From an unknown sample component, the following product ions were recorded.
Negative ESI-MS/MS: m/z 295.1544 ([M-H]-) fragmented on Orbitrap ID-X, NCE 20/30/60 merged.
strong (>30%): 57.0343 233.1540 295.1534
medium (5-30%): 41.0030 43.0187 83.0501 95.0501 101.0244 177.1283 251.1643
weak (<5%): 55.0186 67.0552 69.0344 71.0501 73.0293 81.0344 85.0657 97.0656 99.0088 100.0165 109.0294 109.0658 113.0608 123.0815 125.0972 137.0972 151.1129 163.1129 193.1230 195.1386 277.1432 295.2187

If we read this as [M-H]-, the neutral should be 295.1544 + 1.0073 = 296.1617 Da.
Against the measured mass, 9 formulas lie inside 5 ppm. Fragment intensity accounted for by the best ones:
C11H25ClN4O3 +0.5 ppm, 88%
C10H25N4O4P +1.1 ppm, 99%
C16H24O5 -2.4 ppm, 100%
C9H21FN6O4 +2.9 ppm, 99%
C9H24N6O3S -4.7 ppm, 78%
Candidate C16H24O5 preferred (-2.4 ppm, RDBE 5); candidates such as C10H25N4O4P achieve the same coverage only with more heteroatom kinds.
Peak-by-peak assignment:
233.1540 C15H21O2-, loss of CH2O3
177.1283 C12H17O-, loss of C4H6O4
101.0244 C4H5O3-, loss of C12H18O2
83.0501 C5H7O-, loss of C11H16O4
57.0343 C3H5O-, loss of C13H18O4
43.0187 C2H3O-, loss of C14H20O4
41.0030 C2HO-, loss of C14H22O4
Bond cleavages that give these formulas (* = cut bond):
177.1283 *C1CC(*)C(C=CCCCC(C)=O)C1
101.0244 *C(O)C=CC(=O)O
83.0501 *CCCC(C)=O
57.0343 *CC(C)=O
Formula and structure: C16H24O5; CC(=O)CCCC=CC1CC(O)CC1C(O)C=CC(=O)O
